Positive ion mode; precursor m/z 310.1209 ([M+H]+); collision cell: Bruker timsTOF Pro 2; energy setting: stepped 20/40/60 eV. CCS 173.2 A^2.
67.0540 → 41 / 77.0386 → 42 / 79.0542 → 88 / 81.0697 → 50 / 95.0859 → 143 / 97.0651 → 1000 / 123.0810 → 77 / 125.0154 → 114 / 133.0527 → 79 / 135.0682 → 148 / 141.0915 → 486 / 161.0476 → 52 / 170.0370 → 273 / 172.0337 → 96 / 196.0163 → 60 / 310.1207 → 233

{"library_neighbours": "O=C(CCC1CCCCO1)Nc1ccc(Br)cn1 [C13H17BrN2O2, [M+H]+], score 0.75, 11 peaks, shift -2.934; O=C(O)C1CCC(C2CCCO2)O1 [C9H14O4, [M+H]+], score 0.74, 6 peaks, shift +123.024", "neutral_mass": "309.1132", "candidate_formulas": "C11H17F2N3O5 (0.0 ppm), C16H20ClNO3 (+1.5 ppm), C14H19N3O3S (-3.5 ppm), C8H17FN7O3P (+7.0 ppm); 40 CHNOPSFCl formulas within 10 ppm", "formula": "C16H20ClNO3", "diagnostic_ions": "125.0154 = chlorobenzyl", "smiles": "O=C(CCC1CCCOC1)Nc1cc(Cl)cc2c1OCC2"}
